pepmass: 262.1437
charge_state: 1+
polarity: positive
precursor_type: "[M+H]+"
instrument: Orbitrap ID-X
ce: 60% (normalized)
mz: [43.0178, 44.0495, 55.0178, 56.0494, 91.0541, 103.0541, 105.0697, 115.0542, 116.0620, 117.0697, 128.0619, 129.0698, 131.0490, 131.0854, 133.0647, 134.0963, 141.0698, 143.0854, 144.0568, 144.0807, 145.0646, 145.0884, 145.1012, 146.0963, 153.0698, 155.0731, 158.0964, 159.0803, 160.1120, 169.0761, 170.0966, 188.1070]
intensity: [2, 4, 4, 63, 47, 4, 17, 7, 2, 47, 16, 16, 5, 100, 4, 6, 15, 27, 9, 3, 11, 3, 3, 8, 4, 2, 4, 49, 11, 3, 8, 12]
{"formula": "C15H19NO3", "smiles": "CCOC(=O)CN1C(=O)CC(c2ccccc2)C1C"}
